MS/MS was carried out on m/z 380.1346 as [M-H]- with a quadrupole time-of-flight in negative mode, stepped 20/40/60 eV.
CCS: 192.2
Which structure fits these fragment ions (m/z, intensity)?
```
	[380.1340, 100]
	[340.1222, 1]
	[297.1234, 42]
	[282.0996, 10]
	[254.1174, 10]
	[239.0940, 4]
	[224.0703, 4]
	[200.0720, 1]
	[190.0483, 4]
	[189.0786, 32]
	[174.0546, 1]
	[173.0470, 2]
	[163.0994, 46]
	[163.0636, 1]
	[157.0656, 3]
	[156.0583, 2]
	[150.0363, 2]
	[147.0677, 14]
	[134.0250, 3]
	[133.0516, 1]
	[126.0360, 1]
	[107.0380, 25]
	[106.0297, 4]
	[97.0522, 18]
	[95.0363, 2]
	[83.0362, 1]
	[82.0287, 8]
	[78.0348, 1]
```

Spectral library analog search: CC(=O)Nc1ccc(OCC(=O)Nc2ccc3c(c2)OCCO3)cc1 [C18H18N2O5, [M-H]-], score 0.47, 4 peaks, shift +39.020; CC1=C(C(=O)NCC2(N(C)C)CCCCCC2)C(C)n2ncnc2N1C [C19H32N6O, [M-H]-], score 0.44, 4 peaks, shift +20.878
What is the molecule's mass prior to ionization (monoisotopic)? 381.1413
What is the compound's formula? C17H18F3N5O2
Propose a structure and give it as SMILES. O=C(Nc1ccc(OCC(F)(F)F)cc1)C1=C(C)N(C)c2ncnn2C1C
Structure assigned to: 4,5,7-trimethyl-N-[4-(2,2,2-trifluoroethoxy)phenyl]-4H,7H-[1,2,4]triazolo[1,5-a]pyrimidine-6-carboxamide
